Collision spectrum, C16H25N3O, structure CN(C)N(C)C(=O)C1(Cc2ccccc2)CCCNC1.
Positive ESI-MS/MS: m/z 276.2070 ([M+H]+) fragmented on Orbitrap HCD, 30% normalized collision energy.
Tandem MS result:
peak_list <- data.frame(mz = c(75.091, 82.065, 91.054, 174.128, 202.123, 276.207),
  height = c(32, 3, 6, 100, 16, 24))
